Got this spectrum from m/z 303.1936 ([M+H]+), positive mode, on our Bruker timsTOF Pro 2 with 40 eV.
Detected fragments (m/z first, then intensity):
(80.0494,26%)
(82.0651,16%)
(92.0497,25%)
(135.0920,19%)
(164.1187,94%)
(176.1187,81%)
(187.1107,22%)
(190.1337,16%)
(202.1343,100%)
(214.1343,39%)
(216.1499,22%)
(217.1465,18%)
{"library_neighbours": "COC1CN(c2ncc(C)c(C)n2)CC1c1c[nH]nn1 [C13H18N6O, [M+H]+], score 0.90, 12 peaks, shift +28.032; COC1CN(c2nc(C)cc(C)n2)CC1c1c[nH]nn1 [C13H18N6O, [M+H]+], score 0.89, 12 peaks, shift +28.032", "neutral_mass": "302.1855", "candidate_formulas": "C15H22N6O (+2.7 ppm), C13H27N4O2P (-2.8 ppm), C19H26O3 (-6.2 ppm), C16H27FO4 (-10.0 ppm); 17 CHNOPSFCl formulas within 10 ppm", "formula": "C15H22N6O", "smiles": "CCc1cc(CC)nc(N2CC(OC)C(c3c[nH]nn3)C2)n1"}
